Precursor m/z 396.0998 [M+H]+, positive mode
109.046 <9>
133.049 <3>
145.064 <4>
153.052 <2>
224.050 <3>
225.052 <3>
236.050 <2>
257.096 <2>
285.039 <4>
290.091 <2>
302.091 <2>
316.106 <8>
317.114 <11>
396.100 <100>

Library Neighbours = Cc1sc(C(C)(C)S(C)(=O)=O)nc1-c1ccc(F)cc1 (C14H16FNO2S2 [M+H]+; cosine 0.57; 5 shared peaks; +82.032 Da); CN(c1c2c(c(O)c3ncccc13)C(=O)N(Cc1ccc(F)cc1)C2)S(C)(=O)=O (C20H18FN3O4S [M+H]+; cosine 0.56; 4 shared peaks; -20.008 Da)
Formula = C18H16F3N3O2S
Fragments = 317.114 C17H14F3N3+, 316.106 C17H13F3N3+
Groups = sulfone, benzene ring, pyrimidine, trifluoromethyl
Smiles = CS(=O)(=O)c1ccc2ncnc(NC(Cc3ccccc3)C(F)(F)F)c2c1
Name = 6-methanesulfonyl-N-(1,1,1-trifluoro-3-phenylpropan-2-yl)quinazolin-4-amine
Instrument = Bruker timsTOF Pro 2
Collision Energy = stepped 20/40/60 eV
Ccs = 185.4
